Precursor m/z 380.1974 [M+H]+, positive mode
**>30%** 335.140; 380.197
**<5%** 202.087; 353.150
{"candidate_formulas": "C13H27FN7O3P (+1.1 ppm), C22H25N3O3 (+1.4 ppm), C10H28F2N7O4P (-1.9 ppm), C20H27F2N3S (+2.0 ppm); 59 CHNOPSFCl formulas within 10 ppm", "formula": "C22H25N3O3", "fragments": "335.140 C20H19N2O3+", "neutral_losses": "C2H7N (dimethylamine or ethylamine) to 335.140", "smiles": "CCNC(=O)c1cccc(CNC(=O)c2ccc3c(c2)C(C)(C)C(=O)N3C)c1", "instrument": "Bruker timsTOF Pro 2", "collision_energy": "20 eV", "ccs": "204.6"}
